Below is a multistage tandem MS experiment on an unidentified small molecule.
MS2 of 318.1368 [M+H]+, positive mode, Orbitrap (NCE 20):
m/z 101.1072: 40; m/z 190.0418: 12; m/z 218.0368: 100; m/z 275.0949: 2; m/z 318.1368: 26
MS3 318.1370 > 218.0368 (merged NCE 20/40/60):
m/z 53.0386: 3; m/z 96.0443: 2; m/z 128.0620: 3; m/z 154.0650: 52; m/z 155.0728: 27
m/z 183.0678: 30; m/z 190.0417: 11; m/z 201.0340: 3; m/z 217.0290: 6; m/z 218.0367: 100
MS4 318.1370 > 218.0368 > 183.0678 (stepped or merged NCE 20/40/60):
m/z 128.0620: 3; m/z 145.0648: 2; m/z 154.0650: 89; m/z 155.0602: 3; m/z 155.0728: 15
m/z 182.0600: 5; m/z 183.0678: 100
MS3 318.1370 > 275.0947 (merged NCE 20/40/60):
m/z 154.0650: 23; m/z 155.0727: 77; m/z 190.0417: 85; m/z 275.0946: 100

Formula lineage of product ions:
C17H21ClN3O+ -(C5H12N2)-> C12H9ClNO+ -(Cl)-> C12H9NO+
C17H21ClN3O+ -(C2H5N)-> C15H16ClN2O+
- Write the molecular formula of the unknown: C17H20ClN3O
- 2D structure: CN1CCN(C(=O)Cc2cccn2-c2cccc(Cl)c2)CC1
- What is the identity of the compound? 2-[1-(3-CHLOROPHENYL)-1H-PYRROL-2-YL]-1-(4-METHYLPIPERAZIN-1-YL)ETHAN-1-ONE
